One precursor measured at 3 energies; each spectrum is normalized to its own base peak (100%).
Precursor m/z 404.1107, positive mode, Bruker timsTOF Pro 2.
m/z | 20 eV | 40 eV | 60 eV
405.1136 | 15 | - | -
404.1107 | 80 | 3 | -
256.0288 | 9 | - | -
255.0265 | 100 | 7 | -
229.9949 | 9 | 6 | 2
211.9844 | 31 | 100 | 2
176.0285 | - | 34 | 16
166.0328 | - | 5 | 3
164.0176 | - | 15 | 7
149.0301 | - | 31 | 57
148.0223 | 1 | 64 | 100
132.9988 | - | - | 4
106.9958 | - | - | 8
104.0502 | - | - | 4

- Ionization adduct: [M+H]+
- Which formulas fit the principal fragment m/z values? 211.9844 C8H6NO2S2+; 149.0301 C8H7NS+; 148.0223 C8H6NS+
- Candidate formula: C19H21N3O3S2
- Connectivity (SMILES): CCc1ccccc1NC(=O)CN(C)S(=O)(=O)c1ccc2nc(C)sc2c1
